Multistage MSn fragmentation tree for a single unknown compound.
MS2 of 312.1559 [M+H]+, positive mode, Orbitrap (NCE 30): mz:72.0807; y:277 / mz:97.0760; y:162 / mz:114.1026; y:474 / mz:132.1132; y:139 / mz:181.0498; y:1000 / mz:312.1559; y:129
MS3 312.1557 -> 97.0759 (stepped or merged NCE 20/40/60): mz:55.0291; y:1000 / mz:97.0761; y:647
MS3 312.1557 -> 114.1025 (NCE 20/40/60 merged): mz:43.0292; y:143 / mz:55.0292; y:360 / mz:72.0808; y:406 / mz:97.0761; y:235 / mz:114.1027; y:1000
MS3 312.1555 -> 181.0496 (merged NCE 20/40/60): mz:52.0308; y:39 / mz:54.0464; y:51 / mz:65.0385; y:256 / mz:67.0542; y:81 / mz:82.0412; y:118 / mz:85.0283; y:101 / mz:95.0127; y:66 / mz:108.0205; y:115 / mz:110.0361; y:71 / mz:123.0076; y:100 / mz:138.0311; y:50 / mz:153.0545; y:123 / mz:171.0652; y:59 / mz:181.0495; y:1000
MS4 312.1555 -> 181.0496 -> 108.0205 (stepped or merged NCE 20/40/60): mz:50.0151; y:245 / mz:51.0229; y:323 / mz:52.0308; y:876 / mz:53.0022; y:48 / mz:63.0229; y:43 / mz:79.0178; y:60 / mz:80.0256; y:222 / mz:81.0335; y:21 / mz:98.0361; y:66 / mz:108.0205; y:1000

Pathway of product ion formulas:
C14H22N3O5+ -(C9H13NO5)-> C5H9N2+
C14H22N3O5+ -(C9H10O5)-> C5H12N3+
C14H22N3O5+ -(C5H13N3O)-> C9H9O4+ -(C3H5O2)-> C6H4O2+
{"formula": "C14H21N3O5", "class": "Benzene and substituted derivatives / Benzoic acids and derivatives", "smiles": "c1c(C(=O)OCCCCN=C(N)N)cc(OC)c(O)c1OC", "name": "Leonurine"}
